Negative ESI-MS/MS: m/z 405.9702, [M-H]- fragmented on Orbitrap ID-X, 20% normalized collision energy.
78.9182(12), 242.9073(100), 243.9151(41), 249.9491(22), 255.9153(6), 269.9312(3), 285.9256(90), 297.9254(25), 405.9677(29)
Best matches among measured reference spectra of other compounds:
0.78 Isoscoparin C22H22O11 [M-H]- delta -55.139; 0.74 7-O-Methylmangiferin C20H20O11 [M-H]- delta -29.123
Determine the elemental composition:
C14H15BrClNO6
What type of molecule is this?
Organooxygen compounds / Carbohydrates and carbohydrate conjugates
Substructures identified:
alcohol, glycoside, benzene ring, indole, aryl chloride, aryl bromide
Can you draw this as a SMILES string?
OCC1OC(Oc2c[nH]c3ccc(Br)c(Cl)c23)C(O)C(O)C1O
Name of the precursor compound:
X-Gal
